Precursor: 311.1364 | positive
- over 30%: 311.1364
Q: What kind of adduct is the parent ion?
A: [M+H]+
Q: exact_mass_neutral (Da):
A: 310.1293
Q: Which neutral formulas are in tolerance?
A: C14H14N8O (+0.2 ppm), C16H17F3N2O (-0.6 ppm), C18H21ClF2 (-2.8 ppm), C11H15FN8O2 (-3.5 ppm), C13H18N4O5 (+4.5 ppm); 18 CHNOPSFCl formulas within 5 ppm
Q: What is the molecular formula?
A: C16H17F3N2O
Q: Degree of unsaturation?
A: 8
Q: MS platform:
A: Orbitrap ID-X
Q: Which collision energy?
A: 20% (normalized)
